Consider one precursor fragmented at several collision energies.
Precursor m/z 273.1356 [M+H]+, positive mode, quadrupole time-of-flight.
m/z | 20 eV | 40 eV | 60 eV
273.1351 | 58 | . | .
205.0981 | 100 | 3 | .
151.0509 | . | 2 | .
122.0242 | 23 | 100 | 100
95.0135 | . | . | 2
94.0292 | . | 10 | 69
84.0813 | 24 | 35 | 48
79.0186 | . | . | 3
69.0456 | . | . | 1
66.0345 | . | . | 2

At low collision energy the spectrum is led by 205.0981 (C11H13N2O2+); at high energy, 122.0242 (C6H4NO2+) takes over.
1. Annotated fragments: 205.0981 C11H13N2O2+; 122.0242 C6H4NO2+; 94.0292 C5H4NO+; 84.0813 C5H10N+
2. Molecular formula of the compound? C14H16N4O2
3. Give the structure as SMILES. C1(n2ccnc2)CCCN(C(=O)c2ccc(O)nc2)C1
